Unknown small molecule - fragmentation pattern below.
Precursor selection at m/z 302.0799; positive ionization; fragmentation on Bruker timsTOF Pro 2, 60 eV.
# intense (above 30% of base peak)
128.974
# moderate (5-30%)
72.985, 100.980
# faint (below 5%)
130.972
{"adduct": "[M+H]+", "neutral_mass": "301.0717", "fragments": "128.974 C5H2ClO2+, 100.980 C4H2ClO+, 72.985 C3H2Cl+", "formula": "C13H16ClNO5", "rdbe": "6", "smiles": "O=C(O)CCN(CC1CCCO1)C(=O)c1ccc(Cl)o1"}
